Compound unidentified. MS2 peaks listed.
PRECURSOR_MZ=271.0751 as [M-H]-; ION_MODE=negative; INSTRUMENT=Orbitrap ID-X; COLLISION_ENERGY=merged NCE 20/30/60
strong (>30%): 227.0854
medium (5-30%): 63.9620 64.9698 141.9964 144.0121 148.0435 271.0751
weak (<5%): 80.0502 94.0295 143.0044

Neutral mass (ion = [M-H]-): 271.0751 + 1.0073 = 272.0824 Da.
Candidates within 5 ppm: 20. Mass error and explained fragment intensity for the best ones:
C9H18FO6P -0.5 ppm, 52%
C6H17ClN6O2S +0.6 ppm, 34%
C10H18ClFO5 -1.1 ppm, 52%
C11H16N2O4S -2.6 ppm, 100%
C9H10F2N6O2 -3.5 ppm, 67%
Evidence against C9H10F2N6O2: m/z 63.9620 is matched only by O2S- from C11H16N2O4S.
Chosen: C11H16N2O4S. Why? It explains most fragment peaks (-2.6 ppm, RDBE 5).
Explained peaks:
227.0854 C10H15N2O2S-, loss of carbon dioxide (CO2)
148.0435 C5H10NO2S-, loss of C6H5NO2
144.0121 C5H6NO2S-, loss of C6H9NO2
143.0044 C5H5NO2S-, loss of C6H10NO2
141.9964 C5H4NO2S-, loss of C6H11NO2
64.9698 HO2S-, loss of C11H14N2O2
63.9620 O2S-, loss of C11H15N2O2
Fragment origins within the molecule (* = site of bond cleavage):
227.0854 *c1cc(S(=O)(=O)N2CCCCC2)cn1C
148.0435 *S(=O)(=O)N1CCCCC1
144.0121 *c1cc(S(*)(=O)=O)cn1C
143.0044 *c1cc(S(*)(=O)=O)cn1C
Candidate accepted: Cn1cc(S(=O)(=O)N2CCCCC2)cc1C(=O)O, C11H16N2O4S.
